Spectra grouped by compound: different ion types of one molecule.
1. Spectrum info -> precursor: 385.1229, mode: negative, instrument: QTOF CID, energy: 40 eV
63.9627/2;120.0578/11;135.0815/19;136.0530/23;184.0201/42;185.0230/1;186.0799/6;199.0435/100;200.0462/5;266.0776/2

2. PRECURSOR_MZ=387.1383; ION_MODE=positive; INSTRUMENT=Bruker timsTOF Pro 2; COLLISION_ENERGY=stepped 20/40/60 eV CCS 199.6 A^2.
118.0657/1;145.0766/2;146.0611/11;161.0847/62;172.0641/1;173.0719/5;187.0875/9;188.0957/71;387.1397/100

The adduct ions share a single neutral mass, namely 386.1302 from 385.1229 as [M-H]-; 386.1310 from 387.1383 as [M+H]+.
Which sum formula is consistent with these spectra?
C20H22N2O4S
Which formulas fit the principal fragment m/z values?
from the [M+H]+ precursor, 188.0957 C11H12N2O+, 187.0875 C11H11N2O+, 173.0719 C10H9N2O+, 146.0611 C9H8NO+
Write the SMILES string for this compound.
CCc1cc(=O)c2cc(NS(=O)(=O)c3cc(C)c(OC)c(C)c3)ccc2[nH]1
Name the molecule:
N-(2-ethyl-4-oxo-1,4-dihydroquinolin-6-yl)-4-methoxy-3,5-dimethylbenzene-1-sulfonamide
